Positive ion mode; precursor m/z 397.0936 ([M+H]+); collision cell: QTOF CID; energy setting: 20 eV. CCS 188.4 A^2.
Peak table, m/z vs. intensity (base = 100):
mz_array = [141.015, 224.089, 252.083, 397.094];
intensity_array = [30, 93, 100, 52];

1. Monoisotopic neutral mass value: 396.0852
2. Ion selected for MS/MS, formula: C19H17ClF3N2O2+
3. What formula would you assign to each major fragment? 252.083 C13H12F2NO2+; 141.015 C7H3F2O+
4. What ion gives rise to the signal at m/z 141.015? C7H3F2O+
5. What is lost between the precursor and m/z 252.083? C6H5ClFN
6. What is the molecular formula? C19H16ClF3N2O2
7. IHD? 11
8. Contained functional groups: amide, benzene ring, piperidine, aryl fluoride, aryl chloride
9. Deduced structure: O=C(Nc1ccc(F)cc1Cl)C1CCN(C(=O)c2ccc(F)cc2F)CC1
10. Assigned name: N-(2-chloro-4-fluorophenyl)-1-(2,4-difluorobenzoyl)piperidine-4-carboxamide
